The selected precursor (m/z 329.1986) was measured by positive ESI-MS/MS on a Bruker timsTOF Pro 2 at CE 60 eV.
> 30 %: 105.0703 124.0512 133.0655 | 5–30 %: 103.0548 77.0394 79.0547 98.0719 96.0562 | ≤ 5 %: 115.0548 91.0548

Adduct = [M+H]+
Formula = C18H24N4O2
Smiles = Cc1cc(NC(=O)NC2CCOc3ccccc32)n(C(C)(C)C)n1
